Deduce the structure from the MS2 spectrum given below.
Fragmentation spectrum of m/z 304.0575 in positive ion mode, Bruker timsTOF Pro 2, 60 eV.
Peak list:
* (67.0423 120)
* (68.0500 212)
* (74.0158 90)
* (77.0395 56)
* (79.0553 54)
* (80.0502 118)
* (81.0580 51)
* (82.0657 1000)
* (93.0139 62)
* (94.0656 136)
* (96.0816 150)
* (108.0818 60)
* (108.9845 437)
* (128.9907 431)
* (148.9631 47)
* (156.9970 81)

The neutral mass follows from [M+H-H2O]+ as 304.0575 + 17.0033 = 321.0608 Da.
A 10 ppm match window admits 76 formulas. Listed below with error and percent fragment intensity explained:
C7H12F4N5O3P -1.9 ppm, 100%
C13H17ClFNO3S +1.9 ppm, 100%
C11H16FN3O3S2 -2.9 ppm, 100%
Tie-break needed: C13H17ClFNO3S = C7H12F4N5O3P on fragment coverage. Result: C13H17ClFNO3S (+1.9 ppm, RDBE 5).
Fragment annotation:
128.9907 C6H3ClF+, loss of C7H13NO2S
108.9845 C6H2Cl+, loss of C7H14FNO2S
96.0816 C6H10N+, loss of C7H6ClFO2S
82.0657 C5H8N+, loss of C8H8ClFO2S
68.0500 C4H6N+, loss of C9H10ClFO2S
Fragment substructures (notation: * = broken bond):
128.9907 *c1cccc(Cl)c1F
108.9845 *c1cccc(Cl)c1*
68.0500 *CN(*)C1CC1
Top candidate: 3-chloro-N-cyclopropyl-2-fluoro-N-(2-hydroxy-2-methylpropyl)benzene-1-sulfonamide, C13H17ClFNO3S, SMILES CC(C)(O)CN(C1CC1)S(=O)(=O)c1cccc(Cl)c1F
